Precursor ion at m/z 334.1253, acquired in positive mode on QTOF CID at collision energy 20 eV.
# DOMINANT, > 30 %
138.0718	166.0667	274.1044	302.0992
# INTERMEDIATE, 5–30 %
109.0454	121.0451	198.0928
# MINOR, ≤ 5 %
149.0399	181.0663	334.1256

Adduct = [M+H]+
Neutral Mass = 333.1176
Candidate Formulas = C9H20FN3O9 (-1.0 ppm), C18H17F2NO3 (+1.1 ppm), C11H20N5O5P (-6.5 ppm), C9H25ClN5O2PS (+7.5 ppm), C12H22ClF2NO5 (+7.7 ppm); 63 CHNOPSFCl formulas within 10 ppm
Formula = C18H17F2NO3
Neutral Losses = CH4O (methanol) to 302.0992
Smiles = COC(=O)C(CNC(=O)Cc1cccc(F)c1)c1ccc(F)cc1
